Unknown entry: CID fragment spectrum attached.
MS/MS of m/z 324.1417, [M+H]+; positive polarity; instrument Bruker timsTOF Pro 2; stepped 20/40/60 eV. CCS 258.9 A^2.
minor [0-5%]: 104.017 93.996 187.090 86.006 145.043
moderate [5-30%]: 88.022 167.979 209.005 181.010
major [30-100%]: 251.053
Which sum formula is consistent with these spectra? C12H25N3O3S2. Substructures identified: amide; sulfonamide; thioether. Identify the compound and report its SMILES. CC(C)N(C)C(=O)C1CSCN1S(=O)(=O)N(C)C(C)C.
